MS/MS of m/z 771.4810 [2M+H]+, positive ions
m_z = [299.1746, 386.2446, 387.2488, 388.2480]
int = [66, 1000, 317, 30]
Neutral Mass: 385.2365
Formula: C22H31N3O3
Fragments: 386.2446 C22H32N3O3+, 299.1746 C18H23N2O2+
Smiles: N1(C(=O)c2cccc(CN3CCCC3)c2)CCCCC1C(=O)N1CCOCC1
Instrument: Bruker timsTOF Pro 2
Collision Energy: 20 eV
Ccs: 273.0
